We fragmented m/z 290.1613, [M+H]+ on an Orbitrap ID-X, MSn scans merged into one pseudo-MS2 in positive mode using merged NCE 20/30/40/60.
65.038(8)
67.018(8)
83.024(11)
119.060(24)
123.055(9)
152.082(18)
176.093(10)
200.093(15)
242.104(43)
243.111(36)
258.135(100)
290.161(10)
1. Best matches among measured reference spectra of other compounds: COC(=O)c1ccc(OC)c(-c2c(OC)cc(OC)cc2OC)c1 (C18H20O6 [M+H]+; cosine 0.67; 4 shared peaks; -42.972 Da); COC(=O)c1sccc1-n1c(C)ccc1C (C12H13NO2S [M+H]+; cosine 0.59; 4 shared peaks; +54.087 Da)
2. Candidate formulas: C14H19N5O2 (+0.5 ppm), C14H27NOS2 (+2.1 ppm), C9H22F3N5S (-2.7 ppm), C11H20FN5O3 (-3.4 ppm), C9H20ClN9 (+3.5 ppm); 6 CHNOPSFCl formulas within 5 ppm
3. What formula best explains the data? C14H19N5O2
4. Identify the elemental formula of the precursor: C14H20N5O2+
5. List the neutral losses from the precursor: CH4O (methanol) to 258.135
6. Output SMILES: COc1cc(C)nc(N2CC(OC)(c3ccnn3C)C2)n1
